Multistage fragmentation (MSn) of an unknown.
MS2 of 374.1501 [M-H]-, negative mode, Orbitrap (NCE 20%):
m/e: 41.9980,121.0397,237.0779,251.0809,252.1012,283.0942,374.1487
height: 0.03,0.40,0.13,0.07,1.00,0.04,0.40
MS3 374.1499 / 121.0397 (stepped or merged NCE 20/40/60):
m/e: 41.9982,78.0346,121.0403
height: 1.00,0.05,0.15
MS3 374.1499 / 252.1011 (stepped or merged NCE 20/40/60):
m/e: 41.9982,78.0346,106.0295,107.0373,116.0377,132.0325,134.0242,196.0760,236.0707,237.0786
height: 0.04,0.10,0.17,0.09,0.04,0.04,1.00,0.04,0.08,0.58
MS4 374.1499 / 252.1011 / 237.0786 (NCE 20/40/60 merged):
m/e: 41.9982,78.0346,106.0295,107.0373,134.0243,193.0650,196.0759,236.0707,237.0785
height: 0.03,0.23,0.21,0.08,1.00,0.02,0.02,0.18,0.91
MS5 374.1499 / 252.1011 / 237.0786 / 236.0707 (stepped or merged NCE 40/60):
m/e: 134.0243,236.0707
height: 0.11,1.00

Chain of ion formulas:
C22H20N3O3-, minus C6H6N2O gives C16H14NO2-, minus CH3 gives C15H11NO2-, minus H gives C15H10NO2-
Question: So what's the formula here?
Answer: C22H21N3O3
Question: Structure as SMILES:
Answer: COc1ccc(NC(=O)C(Cc2ccccc2)NC(=O)c2cccnc2)cc1
